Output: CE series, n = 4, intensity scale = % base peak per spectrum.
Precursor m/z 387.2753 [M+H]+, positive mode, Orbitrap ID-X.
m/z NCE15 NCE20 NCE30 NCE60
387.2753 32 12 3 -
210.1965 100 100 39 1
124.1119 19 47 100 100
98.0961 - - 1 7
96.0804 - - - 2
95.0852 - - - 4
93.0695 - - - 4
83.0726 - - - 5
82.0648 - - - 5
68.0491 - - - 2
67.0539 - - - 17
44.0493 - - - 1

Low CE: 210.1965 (C12H24N3+) most intense. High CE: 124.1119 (C8H14N+) most intense.
Q: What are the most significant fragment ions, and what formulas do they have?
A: 210.1965 C12H24N3+; 124.1119 C8H14N+; 67.0539 C5H7+
Q: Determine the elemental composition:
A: C22H34N4O2
Q: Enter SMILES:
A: COc1cccc(CCNC(=O)N2CCN(C3CC4CCC(C3)N4C)CC2)c1
